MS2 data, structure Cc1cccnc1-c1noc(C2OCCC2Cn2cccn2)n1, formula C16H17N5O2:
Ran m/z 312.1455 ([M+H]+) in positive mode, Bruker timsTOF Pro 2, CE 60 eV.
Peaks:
81.0458|4 C4H5N2+
83.0503|100 C5H7O+
92.0504|44 C6H6N+
117.0455|3 C7H5N2+
118.0534|3 C7H6N2+
119.0612|14 C7H7N2+
134.0723|3 C7H8N3+
CCS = 166.1
